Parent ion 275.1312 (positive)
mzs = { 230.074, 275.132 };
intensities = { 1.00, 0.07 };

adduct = [M+H]+
candidate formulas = C13H22O4S (+0.2 ppm), C16H19ClN2 (+0.9 ppm), C6H17ClF2N8 (+2.4 ppm), C10H20F2O6 (+4.1 ppm); 10 CHNOPSFCl formulas within 5 ppm
formula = C16H19ClN2
fragments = 230.074 C14H13ClN+
smiles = CN(C)CCC(c1ccc(Cl)cc1)c1ccccn1
name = Dexchlorpheniramine
instrument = Orbitrap ID-X
collision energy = 15% (normalized)
